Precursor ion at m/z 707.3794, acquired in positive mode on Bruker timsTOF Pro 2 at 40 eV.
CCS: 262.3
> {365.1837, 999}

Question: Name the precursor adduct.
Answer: [2M+Na]+
Question: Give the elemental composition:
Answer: C20H26N2O3
Question: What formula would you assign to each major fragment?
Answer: 365.1837 C20H26N2NaO3+
